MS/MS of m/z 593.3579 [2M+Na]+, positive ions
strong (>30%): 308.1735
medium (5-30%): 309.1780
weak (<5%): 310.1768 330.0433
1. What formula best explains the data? C17H23N3O
2. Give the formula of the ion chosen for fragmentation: C34H46N6NaO2+
3. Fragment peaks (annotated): 308.1735 C17H23N3NaO+
4. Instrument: Bruker timsTOF Pro 2
5. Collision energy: 40 eV
6. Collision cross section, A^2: 246.8
